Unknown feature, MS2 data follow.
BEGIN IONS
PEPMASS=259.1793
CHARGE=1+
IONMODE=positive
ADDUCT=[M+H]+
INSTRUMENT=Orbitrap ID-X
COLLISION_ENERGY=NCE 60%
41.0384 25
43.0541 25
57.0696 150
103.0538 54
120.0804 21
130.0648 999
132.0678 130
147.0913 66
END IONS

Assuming [M+H]+, subtracting the adduct gives 259.1793 - 1.0073 = 258.1720 Da for the neutral.
Filtering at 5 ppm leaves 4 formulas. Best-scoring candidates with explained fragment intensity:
C9H19FN8 +1.4 ppm, 24%
C6H20F2N8O -3.1 ppm, 13%
C16H22N2O -4.6 ppm, 100%
C16H22N2O was retained as the molecular formula: -4.6 ppm, RDBE 7, best fragment agreement.
Going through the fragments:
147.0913 C9H11N2+, loss of C7H12O
132.0678 C8H8N2+, loss of C8H15O
130.0648 C9H8N+, loss of C7H15NO
57.0696 C4H9+, loss of C12H14N2O; butyl cation
Bond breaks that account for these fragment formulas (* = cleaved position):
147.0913 *Nc1c(C)[nH]c2ccccc12
132.0678 *Nc1c(*)[nH]c2ccccc12
130.0648 *c1c(C)[nH]c2ccccc12
57.0696 *C(C)(C)C
Structure: Cc1[nH]c2ccccc2c1NC(=O)CCC(C)(C)C (C16H22N2O).
